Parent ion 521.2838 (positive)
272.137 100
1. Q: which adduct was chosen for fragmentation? [2M+Na]+
2. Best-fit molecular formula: C13H19N3O2
3. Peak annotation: 272.137 C13H19N3NaO2+
4. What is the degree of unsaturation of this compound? 6
5. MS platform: Bruker timsTOF Pro 2
6. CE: 20/40 eV combined
7. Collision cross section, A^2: 222.5
